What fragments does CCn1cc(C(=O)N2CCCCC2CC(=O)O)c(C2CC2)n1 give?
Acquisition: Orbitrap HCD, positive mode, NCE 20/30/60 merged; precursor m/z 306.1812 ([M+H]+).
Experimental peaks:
|peak_mz|RelativeIntensity|Ion|
|---:|---:|---:|
|163.0865|1000|C9H11N2O+|
|80.0492|240|C5H6N+|
|135.0551|195|C7H7N2O+|
|135.0915|190|C8H11N2+|
|107.0601|153|C6H7N2+|
|306.1817|71|C16H24N3O3+|
|108.0441|38|C6H6NO+|
|108.0805|35|C7H10N+|
|128.1069|31|C7H14NO+|
|118.0649|24|C8H8N+|
|91.0539|23|C7H7+|
|128.0704|20|C6H10NO2+|
